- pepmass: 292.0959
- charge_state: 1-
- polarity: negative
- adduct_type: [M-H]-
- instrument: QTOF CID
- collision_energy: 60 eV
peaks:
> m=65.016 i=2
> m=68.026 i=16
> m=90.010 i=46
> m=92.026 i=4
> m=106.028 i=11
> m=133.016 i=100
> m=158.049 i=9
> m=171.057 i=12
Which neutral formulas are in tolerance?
C11H12FN7O2 (-1.6 ppm), C14H11N7O (+2.3 ppm), C13H15F4NO2 (-2.4 ppm), C10H16F5NO3 (-6.3 ppm); 35 CHNOPSFCl formulas within 10 ppm
Molecular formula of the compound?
C14H11N7O
Precursor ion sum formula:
C14H10N7O-
Structural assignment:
N#Cc1cnn(C(=O)c2ccc(Cn3cncn3)cc2)c1N
